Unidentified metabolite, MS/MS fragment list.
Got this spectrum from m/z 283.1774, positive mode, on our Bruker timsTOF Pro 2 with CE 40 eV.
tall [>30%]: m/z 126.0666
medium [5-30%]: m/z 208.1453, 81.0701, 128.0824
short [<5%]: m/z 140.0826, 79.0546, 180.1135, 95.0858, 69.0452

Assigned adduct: [M+H]+. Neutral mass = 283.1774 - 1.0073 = 282.1701 Da.
How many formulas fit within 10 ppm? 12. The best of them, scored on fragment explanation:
C13H22N4O3 +3.3 ppm, 100%
C11H19FN8 -5.5 ppm, 98%
C13H22F4N2 -6.3 ppm, 95%
Same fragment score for C13H22N4O3 and C11H19FN8; reported formula C13H22N4O3 (error +3.3 ppm, RDBE 5).
Reading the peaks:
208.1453 C11H18N3O+, loss of C2H5NO2
140.0826 C6H10N3O+, loss of C7H13NO2
128.0824 C5H10N3O+, loss of C8H13NO2
126.0666 C5H8N3O+, loss of C8H15NO2
81.0701 C6H9+, loss of C7H14N4O3
Spectrum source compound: Cn1nc(CC2CCCCC2NC(=O)CO)n(C)c1=O, C13H22N4O3.
